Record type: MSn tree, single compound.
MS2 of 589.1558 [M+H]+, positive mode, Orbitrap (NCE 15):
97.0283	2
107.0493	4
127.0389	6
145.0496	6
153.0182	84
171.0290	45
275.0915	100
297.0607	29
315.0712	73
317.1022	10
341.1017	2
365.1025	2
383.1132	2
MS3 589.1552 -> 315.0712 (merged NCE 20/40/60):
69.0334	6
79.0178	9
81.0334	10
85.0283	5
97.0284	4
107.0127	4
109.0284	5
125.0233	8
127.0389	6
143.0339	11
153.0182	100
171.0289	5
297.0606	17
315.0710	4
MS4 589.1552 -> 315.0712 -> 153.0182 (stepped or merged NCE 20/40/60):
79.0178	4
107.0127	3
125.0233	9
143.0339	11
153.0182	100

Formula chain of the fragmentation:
C28H29O14+ -(C15H14O5)-> C13H15O9+ -(C6H10O5)-> C7H5O4+
1. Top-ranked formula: C28H28O14
2. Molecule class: Flavonoid glycosides
3. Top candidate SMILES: O=C(OCC1OC(Oc2cc(O)c(C(=O)CCc3ccc(O)cc3)c(O)c2)C(O)C(O)C1O)c1cc(O)c(O)c(O)c1
